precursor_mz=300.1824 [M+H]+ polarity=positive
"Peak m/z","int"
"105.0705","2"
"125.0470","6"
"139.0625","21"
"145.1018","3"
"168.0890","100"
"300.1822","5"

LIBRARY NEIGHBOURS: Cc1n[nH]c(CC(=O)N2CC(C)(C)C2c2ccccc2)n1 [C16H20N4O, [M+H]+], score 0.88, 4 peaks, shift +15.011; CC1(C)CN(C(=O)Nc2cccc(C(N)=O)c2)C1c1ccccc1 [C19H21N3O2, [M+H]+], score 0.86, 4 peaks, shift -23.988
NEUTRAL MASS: 299.1746
CANDIDATE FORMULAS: C16H21N5O (+1.7 ppm), C13H22FN5O2 (-2.1 ppm), C13H25N5OS (-9.6 ppm); 17 CHNOPSFCl formulas within 10 ppm
FORMULA: C16H21N5O
FRAGMENTS: 168.0890 C6H10N5O+, 145.1018 C11H13+, 139.0625 C5H7N4O+, 125.0470 C4H5N4O+
RDBE: 9
SMILES: CC1(C)CN(C(=O)c2cn(CCN)nn2)C1c1ccccc1
NAME: 2-[4-(3,3-dimethyl-2-phenylazetidine-1-carbonyl)-1H-1,2,3-triazol-1-yl]ethan-1-amine
INSTRUMENT: Bruker timsTOF Pro 2
COLLISION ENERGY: stepped 20/40/60 eV
CCS: 173.1
